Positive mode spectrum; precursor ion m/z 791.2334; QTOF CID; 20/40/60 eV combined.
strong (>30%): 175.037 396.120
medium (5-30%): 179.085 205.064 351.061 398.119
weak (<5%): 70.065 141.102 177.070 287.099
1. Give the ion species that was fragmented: [2M+H]+
2. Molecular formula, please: C15H20F3N3O4S
3. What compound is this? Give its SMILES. CCNS(=O)(=O)C1CCN(C(=O)NCc2ccc(OC(F)(F)F)cc2)C1
